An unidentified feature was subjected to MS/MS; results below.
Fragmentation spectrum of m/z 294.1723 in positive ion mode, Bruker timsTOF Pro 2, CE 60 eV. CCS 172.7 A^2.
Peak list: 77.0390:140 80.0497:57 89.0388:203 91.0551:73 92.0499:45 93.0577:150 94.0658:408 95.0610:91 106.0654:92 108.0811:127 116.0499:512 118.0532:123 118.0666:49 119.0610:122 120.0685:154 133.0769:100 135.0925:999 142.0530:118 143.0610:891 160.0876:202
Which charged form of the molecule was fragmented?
[M+H]+
Calculated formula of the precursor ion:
C17H20N5+
The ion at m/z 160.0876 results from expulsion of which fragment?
C8H10N2
Which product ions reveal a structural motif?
77.0390 = phenyl
Suggest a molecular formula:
C17H19N5
How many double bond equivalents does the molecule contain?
11
What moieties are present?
benzene ring; pyrazole; pyrimidine
Putative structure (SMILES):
Cc1cccc2ncnc(NC3CCCc4nn(C)cc43)c12
